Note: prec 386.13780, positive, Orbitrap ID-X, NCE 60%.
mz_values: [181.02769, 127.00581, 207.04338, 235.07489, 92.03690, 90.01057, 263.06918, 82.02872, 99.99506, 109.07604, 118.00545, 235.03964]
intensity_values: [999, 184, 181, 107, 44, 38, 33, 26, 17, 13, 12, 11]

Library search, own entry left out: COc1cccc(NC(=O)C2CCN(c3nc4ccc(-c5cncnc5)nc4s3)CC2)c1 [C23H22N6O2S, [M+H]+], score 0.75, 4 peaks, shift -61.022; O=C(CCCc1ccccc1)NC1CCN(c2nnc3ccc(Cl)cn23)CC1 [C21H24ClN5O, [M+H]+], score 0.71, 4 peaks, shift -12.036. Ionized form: [M+H]+. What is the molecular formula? C19H20ClN5O2. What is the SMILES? COc1cccc(NC(=O)C2CCN(c3nnc4c(Cl)cccn34)CC2)c1. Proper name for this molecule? 1-{8-CHLORO-[1,2,4]TRIAZOLO[4,3-A]PYRIDIN-3-YL}-N-(3-METHOXYPHENYL)PIPERIDINE-4-CARBOXAMIDE.
